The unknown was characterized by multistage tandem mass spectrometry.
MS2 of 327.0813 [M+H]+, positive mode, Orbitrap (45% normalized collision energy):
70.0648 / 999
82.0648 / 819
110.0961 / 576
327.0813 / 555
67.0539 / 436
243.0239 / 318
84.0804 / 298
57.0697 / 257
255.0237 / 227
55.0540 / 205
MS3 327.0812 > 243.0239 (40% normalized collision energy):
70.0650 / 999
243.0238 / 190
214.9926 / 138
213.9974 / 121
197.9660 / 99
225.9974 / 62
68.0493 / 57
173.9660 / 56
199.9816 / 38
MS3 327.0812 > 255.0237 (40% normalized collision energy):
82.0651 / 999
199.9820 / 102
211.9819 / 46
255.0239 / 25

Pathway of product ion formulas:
C13H20BrN4O+ -(C5H8O)-> C8H12BrN4+
C13H20BrN4O+ -(C4H8O)-> C9H12BrN4+
{"formula": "C13H19BrN4O", "smiles": "Brc1cnc(NC2CCN(C3CCOCC3)C2)nc1"}
